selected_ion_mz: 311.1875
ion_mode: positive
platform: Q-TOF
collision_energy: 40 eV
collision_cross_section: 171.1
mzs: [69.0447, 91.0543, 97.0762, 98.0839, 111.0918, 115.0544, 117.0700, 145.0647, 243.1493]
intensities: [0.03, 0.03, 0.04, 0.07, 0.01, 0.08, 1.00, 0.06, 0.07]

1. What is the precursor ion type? [M+H]+
2. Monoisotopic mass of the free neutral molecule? 310.1794
3. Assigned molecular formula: C18H22N4O
4. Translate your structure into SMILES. CN1CCN(C(=O)C2(c3ccccc3)CC2)CC1c1ncc[nH]1
